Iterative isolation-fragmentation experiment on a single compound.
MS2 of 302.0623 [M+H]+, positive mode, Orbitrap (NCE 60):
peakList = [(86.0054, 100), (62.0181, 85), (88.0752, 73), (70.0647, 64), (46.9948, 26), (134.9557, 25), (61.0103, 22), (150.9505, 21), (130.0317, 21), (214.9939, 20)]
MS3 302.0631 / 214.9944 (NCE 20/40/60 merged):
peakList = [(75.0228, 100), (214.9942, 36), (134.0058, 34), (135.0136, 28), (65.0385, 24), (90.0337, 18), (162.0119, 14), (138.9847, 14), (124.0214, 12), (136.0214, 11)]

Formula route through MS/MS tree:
C11H16N3O3S2+, minus C4H9NO gives C7H7N2O2S2+
1. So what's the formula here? C11H15N3O3S2
2. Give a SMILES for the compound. NS(=O)(=O)c1ccc(NC(=S)N2CCOCC2)cc1
